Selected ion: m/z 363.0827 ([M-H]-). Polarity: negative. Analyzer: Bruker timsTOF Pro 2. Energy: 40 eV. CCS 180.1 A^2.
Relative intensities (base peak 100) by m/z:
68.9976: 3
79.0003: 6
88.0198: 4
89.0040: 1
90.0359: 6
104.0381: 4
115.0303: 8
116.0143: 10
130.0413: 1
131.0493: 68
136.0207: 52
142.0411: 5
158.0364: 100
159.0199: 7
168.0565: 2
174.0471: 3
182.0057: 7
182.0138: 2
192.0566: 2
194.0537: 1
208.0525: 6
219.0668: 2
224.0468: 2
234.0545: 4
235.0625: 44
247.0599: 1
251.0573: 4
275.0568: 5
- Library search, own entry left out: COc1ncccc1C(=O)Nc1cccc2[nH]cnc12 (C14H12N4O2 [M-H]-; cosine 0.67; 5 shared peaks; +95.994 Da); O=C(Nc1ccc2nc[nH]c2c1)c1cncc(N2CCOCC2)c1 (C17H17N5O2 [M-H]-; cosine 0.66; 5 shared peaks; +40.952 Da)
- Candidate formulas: C15H11F3N6O2 (+1.1 ppm), C16H22ClFO4S (-3.2 ppm), C13H16F3N4O3P (-3.4 ppm), C17H20N2O3S2 (-4.3 ppm); 139 CHNOPSFCl formulas within 10 ppm
- Which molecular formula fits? C15H11F3N6O2
- Structural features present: amide, benzene ring, pyridine, trifluoromethyl
- Inferred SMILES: c1cc(NC(=O)c2cccnc2OCC(F)(F)F)cc(-n2cnnn2)c1
- What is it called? N-[3-(1H-1,2,3,4-tetrazol-1-yl)phenyl]-2-(2,2,2-trifluoroethoxy)pyridine-3-carboxamide
